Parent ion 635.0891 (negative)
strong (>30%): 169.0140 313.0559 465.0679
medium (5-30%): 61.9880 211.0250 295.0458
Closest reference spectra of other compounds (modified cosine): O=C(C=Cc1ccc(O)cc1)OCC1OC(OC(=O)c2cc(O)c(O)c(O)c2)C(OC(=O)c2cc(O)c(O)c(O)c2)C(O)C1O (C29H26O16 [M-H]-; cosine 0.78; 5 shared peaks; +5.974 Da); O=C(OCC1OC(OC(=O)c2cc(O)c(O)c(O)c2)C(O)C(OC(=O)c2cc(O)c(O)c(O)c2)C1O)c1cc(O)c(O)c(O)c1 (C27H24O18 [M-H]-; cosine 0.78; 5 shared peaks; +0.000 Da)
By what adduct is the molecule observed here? [M-H]-
Formulas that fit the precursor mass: C27H24O18 (+0.2 ppm), C24H24F3N2O13P (-0.7 ppm), C18H23ClF5N10O4PS (-1.1 ppm), C23H22F5N6O6PS (-2.4 ppm); 639 CHNOPSFCl formulas within 5 ppm
Best-fit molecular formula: C27H24O18
Anything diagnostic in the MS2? 169.0140 = gallate
State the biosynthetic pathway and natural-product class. Shikimates and Phenylpropanoids / Phenolic acids (C6-C1)
Which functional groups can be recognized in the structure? ester; phenol; alcohol; glycoside; benzene ring
Can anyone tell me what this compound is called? 1,2,6-Trigalloylglucose
Putative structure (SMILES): O=C(OCC1OC(OC(=O)c2cc(O)c(O)c(O)c2)C(OC(=O)c2cc(O)c(O)c(O)c2)C(O)C1O)c1cc(O)c(O)c(O)c1
Which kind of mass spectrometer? Orbitrap ID-X
Energy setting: NCE 30
